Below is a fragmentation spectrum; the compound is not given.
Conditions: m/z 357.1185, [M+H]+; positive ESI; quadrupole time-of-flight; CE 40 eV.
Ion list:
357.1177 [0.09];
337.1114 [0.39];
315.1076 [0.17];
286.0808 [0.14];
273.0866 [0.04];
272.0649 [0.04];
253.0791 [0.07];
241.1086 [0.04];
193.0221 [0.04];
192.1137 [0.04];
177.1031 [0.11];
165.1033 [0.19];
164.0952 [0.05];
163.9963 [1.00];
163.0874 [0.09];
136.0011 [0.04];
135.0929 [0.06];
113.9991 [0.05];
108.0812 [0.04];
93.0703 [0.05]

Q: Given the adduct [M+H]+, what is the neutral mass? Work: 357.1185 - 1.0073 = 356.1112 Da.
My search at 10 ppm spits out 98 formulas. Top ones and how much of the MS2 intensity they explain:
C18H17FN4OS +1.4 ppm, 98%
C17H19ClF2N2O2 +2.6 ppm, 98%
C16H19F2N2O3P +3.1 ppm, 100%
C15H15F3N4O3 +4.5 ppm, 100%
Parsimony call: C15H15F3N4O3 (+4.5 ppm, RDBE 9) beats C16H19F2N2O3P, which covers the fragments equally but needs more heteroatom kinds.
Taking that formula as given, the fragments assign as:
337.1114 C15H15F2N4O3+, loss of hydrogen fluoride (FH)
315.1076 C13H14F3N4O2+, loss of C2H2O
241.1086 C13H13N4O+, loss of C2H3F3O2
193.0221 C6H4F3N2O2+, loss of C9H12N2O
163.9963 C5HF3NO2+, loss of C10H15N3O
136.0011 C4HF3NO+, loss of C11H15N3O2
93.0703 C7H9+, loss of C8H7F3N4O3
Give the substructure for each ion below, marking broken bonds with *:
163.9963 *C(=O)c1ncoc1C(F)(F)F
136.0011 *c1ncoc1C(F)(F)F
Result: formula C15H15F3N4O3, SMILES Cc1nnc(C23CCCC2CN(C(=O)c2ncoc2C(F)(F)F)C3)o1
